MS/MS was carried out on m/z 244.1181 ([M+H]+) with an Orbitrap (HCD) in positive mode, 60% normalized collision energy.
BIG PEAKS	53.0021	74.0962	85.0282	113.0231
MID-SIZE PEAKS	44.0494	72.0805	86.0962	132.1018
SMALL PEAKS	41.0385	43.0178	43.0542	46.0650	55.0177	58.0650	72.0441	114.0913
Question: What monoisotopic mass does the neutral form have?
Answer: 243.1107
Question: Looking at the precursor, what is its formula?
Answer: C11H18NO5+
Question: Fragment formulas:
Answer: 113.0231 C5H5O3+, 85.0282 C4H5O2+, 74.0962 C4H12N+, 72.0805 C4H10N+, 53.0021 C3HO+
Question: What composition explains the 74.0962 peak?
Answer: C4H12N+
Question: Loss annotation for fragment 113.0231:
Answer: C6H13NO2
Question: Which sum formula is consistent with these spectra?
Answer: C11H17NO5
Question: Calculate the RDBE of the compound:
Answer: 4
Question: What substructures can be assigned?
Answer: ester, amide, methoxy
Question: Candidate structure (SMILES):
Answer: CCN(CC)C(=O)COC(=O)C=CC(=O)OC
Question: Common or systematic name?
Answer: Tepilamide
